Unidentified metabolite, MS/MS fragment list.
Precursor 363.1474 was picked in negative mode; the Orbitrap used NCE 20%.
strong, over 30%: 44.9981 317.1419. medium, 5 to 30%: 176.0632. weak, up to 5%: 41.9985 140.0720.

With [M+HCOO]- as the ion type, we get M = 363.1474 - 44.9982 = 318.1492.
19 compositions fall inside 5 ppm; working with C16H19FN4O2 (0.0 ppm; RDBE 9).
Given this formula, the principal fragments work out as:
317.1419 C16H18FN4O2-, loss of formic acid from the adduct (CH2O2)
176.0632 C9H7FN3-, loss of C8H13NO4
140.0720 C7H10NO2-, loss of C10H10FN3O2
Proposed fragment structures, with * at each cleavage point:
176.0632 *Nc1cnn(-c2ccccc2F)c1
140.0720 *C(=O)NC1CCC(O)CC1
Everything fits O=C(Nc1cnn(-c2ccccc2F)c1)NC1CCC(O)CC1, a C16H19FN4O2 molecule.
